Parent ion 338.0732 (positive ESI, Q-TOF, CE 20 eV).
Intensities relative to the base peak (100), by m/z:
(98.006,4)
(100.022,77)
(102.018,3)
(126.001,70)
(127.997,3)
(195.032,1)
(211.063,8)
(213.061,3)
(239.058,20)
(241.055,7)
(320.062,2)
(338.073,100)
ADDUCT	[M+H]+
FORMULA	C15H16ClN3O2S
SMILES	c1(N2CCOCC2)c(Cl)cccc1NC(=O)c1cnc(C)s1
